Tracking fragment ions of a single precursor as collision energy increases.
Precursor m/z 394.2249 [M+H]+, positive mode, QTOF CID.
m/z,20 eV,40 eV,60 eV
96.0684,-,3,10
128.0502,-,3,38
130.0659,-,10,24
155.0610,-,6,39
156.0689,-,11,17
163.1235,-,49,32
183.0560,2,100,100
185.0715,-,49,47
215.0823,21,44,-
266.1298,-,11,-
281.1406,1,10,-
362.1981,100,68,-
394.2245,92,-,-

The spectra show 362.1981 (C21H24N5O+) as the strongest signal at low energy, with 183.0560 (C11H7N2O+) taking its place at high energy.
fragments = 362.1981 C21H24N5O+, 266.1298 C16H16N3O+, 215.0823 C12H11N2O2+, 185.0715 C11H9N2O+, 183.0560 C11H7N2O+, 163.1235 C10H15N2+, 156.0689 C10H8N2+, 155.0610 C10H7N2+
formula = C22H27N5O2
smiles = COCc1c(C(=O)N2CCC(Cc3nccn3C)CC2)cnn1-c1ccccc1
